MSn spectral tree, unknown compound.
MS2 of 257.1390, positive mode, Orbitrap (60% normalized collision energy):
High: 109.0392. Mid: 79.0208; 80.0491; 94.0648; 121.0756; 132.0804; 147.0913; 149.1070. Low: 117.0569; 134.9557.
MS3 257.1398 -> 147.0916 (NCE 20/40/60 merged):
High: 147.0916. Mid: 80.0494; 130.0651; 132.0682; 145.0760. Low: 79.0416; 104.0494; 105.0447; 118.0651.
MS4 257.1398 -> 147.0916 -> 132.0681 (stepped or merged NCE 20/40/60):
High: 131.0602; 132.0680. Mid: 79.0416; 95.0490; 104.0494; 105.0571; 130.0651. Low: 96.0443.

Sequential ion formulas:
C14H17N4O+ -(C5H6N2O)-> C9H11N2+ -(CH3)-> C8H8N2+
ADDUCT: [M+H]+
FORMULA: C14H16N4O
SMILES: C1CC(c2cccnc2)N(C(=O)c2cn[nH]c2C)C1
